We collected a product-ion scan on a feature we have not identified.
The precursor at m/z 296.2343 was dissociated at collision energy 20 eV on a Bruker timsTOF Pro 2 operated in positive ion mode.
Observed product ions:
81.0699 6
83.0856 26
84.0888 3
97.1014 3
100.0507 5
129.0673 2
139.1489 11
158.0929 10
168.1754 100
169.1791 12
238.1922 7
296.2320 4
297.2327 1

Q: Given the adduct [M+H]+, what is the neutral mass? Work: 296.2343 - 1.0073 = 295.2270 Da.
There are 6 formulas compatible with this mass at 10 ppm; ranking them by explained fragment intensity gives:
C16H29N3O2 +3.5 ppm, 90%
C11H27F2N7 -8.7 ppm, 75%
C9H26FN9O +8.8 ppm, 19%
C9H29N9S +1.2 ppm, 16%
C11H30ClN7 +6.4 ppm, 0%
Assigning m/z 158.0929 as C6H12N3O2+ works for C16H29N3O2; the same peak has no subformula in C11H27F2N7.
Formula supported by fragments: C16H29N3O2, +3.5 ppm, RDBE 4.
Consistent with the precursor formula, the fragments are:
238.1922 C13H24N3O+, loss of C3H6O
168.1754 C11H22N+, loss of C5H8N2O2
158.0929 C6H12N3O2+, loss of C10H18
139.1489 C10H19+, loss of C6H11N3O2
83.0856 C6H11+, loss of C10H19N3O2
Observed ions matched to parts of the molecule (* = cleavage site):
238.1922 *c1noc(CNC2CCCCC2C(C)(C)C)n1
168.1754 *CNC1CCCCC1C(C)(C)C
158.0929 *NCc1nc(C(C)OC)no1
139.1489 *C1CCCCC1C(C)(C)C
Annotation: COC(C)c1noc(CNC2CCCCC2C(C)(C)C)n1, C16H29N3O2
